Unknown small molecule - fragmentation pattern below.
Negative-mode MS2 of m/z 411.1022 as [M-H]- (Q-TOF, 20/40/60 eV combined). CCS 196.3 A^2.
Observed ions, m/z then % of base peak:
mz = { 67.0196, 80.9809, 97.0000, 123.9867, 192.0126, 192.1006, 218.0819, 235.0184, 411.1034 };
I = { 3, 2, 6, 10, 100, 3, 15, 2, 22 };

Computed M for [M-H]-: 411.1022 + 1.0073 = 412.1095
Of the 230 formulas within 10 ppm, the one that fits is C21H20N2O5S (+0.4 ppm, RDBE 13).
How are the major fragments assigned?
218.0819 C12H12NO3-, loss of C9H7NO2S
192.0126 C9H6NO2S-, loss of C12H13NO3
123.9867 C5H2NOS-, loss of C16H17NO4
97.0000 C4H3NS-, loss of C17H16NO5
67.0196 C4H3O-, loss of C17H16N2O4S
Possible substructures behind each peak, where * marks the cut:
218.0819 *C(=O)NCC(Cc1ccc(C)cc1)C(=O)O
192.0126 *c1ccc(NC(=O)c2ccco2)s1
97.0000 *Nc1ccc(*)s1
67.0196 *c1ccco1
Our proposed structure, Cc1ccc(CC(CNC(=O)c2ccc(NC(=O)c3ccco3)s2)C(=O)O)cc1, matches the formula C21H20N2O5S.
